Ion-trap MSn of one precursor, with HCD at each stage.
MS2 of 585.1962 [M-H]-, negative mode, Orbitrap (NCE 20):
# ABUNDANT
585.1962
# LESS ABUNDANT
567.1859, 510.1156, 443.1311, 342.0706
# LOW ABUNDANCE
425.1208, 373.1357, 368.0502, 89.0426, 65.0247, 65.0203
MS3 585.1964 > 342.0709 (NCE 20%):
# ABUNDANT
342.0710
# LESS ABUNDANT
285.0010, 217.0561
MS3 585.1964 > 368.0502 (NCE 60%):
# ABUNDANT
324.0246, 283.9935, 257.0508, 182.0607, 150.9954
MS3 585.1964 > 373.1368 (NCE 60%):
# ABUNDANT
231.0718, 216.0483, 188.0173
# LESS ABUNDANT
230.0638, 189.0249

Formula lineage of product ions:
C34H34ClN2O3S- -(C15H17NO2)-> C19H17ClNOS-
formula	C34H35ClN2O3S
class	Quinolines and derivatives
smiles	CC(C)(C)Sc1c(CC(C)(C)C(=O)O)n(Cc2ccc(Cl)cc2)c2ccc(OCc3ccc4ccccc4n3)cc12
name	Quiflapon
